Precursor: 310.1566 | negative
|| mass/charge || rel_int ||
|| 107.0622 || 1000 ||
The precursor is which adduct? [M-H]-
Composition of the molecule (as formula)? C18H21N3O2
Fragment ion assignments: 107.0622 C6H7N2-
Putative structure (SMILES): Cc1cnccc1NC(=O)NCc1ccccc1OC1CCC1
Which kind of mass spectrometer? Bruker timsTOF Pro 2
CE: 40 eV
Collision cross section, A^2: 179.5
